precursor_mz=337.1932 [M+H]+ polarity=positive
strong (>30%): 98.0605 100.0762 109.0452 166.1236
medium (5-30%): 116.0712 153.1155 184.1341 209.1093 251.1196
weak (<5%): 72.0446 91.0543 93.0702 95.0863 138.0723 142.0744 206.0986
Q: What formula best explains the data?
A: C18H25FN2O3
Q: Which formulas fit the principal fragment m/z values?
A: 251.1196 C13H16FN2O2+; 184.1341 C10H18NO2+; 109.0452 C7H6F+; 100.0762 C5H10NO+; 98.0605 C5H8NO+
Q: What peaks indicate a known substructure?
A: 109.0452 = fluorobenzyl, 100.0762 = methylene-morpholinium, 91.0543 = benzyl/tropylium
Q: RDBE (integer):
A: 7
Q: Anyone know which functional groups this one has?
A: amide, alcohol, tertiary amine, benzene ring, morpholine, aryl fluoride
Q: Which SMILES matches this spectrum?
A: O=C(CN1CCOCC1C1CCCC1O)NCc1ccc(F)cc1
Q: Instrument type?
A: Bruker timsTOF Pro 2
Q: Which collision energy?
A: 40 eV
Q: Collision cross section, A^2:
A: 182.2
